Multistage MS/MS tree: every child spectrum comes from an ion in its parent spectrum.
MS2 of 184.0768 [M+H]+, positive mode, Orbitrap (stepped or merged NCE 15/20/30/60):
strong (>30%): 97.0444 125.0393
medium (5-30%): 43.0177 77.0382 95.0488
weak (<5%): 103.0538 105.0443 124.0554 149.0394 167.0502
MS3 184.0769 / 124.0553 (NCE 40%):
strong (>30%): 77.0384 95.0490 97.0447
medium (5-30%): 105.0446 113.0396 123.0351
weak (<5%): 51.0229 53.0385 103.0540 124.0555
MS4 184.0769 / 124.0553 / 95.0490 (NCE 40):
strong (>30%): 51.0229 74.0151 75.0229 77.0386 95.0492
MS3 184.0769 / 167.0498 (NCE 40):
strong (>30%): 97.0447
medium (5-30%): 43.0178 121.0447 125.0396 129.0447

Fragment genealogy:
C9H11FNO2+, minus C2H4O2 gives C7H7FN+
C9H11FNO2+, minus H3N gives C9H8FO2+
1. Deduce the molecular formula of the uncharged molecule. C9H10FNO2
2. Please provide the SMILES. NC(CC(=O)O)c1cccc(F)c1
3. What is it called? 3-amino-3-(3-fluorophenyl)propanoic acid
